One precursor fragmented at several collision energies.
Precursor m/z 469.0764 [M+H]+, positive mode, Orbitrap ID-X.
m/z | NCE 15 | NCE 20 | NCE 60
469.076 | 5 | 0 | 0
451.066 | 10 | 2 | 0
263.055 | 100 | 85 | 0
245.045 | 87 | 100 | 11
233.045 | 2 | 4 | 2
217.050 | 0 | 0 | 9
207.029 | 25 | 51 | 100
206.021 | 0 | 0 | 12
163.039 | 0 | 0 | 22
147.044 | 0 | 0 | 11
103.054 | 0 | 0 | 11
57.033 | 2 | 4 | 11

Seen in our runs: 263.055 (C13H11O6+) tops the low-energy scan, 207.029 (C10H7O5+) tops the high-energy scan.
1. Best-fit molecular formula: C23H16O11
2. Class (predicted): 1-benzopyrans
3. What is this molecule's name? cromolyn
4. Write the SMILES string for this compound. O=C(O)c1cc(=O)c2c(OCC(O)COc3cccc4oc(C(=O)O)cc(=O)c34)cccc2o1
